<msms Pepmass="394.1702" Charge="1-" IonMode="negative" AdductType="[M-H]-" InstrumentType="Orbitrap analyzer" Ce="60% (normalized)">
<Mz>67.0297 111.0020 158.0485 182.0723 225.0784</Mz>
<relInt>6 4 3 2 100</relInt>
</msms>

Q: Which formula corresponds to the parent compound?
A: C21H25N5OS
Q: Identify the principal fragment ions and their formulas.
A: 111.0020 C4H3N2S-; 67.0297 C3H3N2-
Q: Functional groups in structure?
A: amide, tertiary amine, benzene ring, piperidine, imidazole, thiazole
Q: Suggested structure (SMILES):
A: CC1CCCN(Cc2csc(NC(=O)c3cccc(Cn4ccnc4)c3)n2)C1
